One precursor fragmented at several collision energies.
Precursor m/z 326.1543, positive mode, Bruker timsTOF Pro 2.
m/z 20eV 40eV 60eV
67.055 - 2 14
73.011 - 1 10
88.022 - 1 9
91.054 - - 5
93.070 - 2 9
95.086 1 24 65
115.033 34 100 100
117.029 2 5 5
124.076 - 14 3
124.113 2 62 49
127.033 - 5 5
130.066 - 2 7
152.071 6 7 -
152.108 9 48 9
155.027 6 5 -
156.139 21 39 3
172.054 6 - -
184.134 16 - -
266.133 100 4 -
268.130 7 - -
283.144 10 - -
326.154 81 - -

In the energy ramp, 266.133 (C13H20N3OS+) starts as the base peak and 115.033 (C4H7N2S+) ends as it.
{"adduct": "[M+H]+", "formula": "C15H23N3O3S", "smiles": "COC(=O)C1(NCC(=O)Nc2nc(C)cs2)CCC(C)CC1"}
